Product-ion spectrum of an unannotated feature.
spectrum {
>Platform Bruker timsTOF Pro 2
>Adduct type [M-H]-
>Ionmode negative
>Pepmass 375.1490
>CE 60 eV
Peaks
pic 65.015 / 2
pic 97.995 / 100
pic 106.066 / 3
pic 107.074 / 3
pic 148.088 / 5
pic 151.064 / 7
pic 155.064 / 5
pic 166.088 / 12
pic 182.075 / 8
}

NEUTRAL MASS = 376.1569
PRECURSOR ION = C18H23N4O3S-
FRAGMENTS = 182.075 C8H12N3S-; 166.088 C9H12NO2-; 155.064 C7H11N2S-; 97.995 C3H2N2S-
FORMULA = C18H24N4O3S
RDBE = 9
GROUPS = ester; amide; methoxy; secondary amine; piperidine; thiazole
SMILES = CCc1[nH]c(C(=O)Nc2ncc(C3CCNCC3)s2)c(C)c1C(=O)OC
